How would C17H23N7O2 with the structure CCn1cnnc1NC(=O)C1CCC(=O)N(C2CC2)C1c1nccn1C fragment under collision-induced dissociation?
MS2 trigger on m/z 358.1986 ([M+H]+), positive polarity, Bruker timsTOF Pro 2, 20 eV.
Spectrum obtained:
Ion m/z:
358.199; 301.142; 220.145; 189.067; 246.124; 139.062; 150.103; 163.087
relative abundance:
100; 76; 65; 42; 38; 16; 16; 12
ion:
C17H24N7O2+; C14H17N6O2+; C12H18N3O+; C10H9N2O2+; C13H16N3O2+; C5H7N4O+; C8H12N3+; C9H11N2O+
Collision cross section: 187.3
